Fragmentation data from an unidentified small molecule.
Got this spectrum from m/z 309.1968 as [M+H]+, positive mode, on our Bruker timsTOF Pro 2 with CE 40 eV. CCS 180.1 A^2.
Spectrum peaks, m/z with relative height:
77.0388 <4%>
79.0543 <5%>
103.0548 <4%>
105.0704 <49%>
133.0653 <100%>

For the [M+H]+ case the neutral comes to 309.1968 - 1.0073 = 308.1895 Da.
Elemental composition C20H24N2O (+2.1 ppm, RDBE 10), picked from 17 formulas within 10 ppm.
Assigned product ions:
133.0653 C9H9O+, loss of C11H16N2
105.0704 C8H9+, loss of C12H16N2O
103.0548 C8H7+, loss of C12H18N2O
79.0543 C6H7+, loss of C14H18N2O
77.0388 C6H5+, loss of C14H20N2O; phenyl
Fragment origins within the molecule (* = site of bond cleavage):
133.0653 *C(=O)c1ccc(C)cc1C
105.0704 *c1ccc(C)cc1C
103.0548 *c1ccc(C)cc1C
79.0543 *c1ccccc1
This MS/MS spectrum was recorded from C1CN(C(=O)c2ccc(C)cc2C)CCC1Nc1ccccc1, which has the formula C20H24N2O.
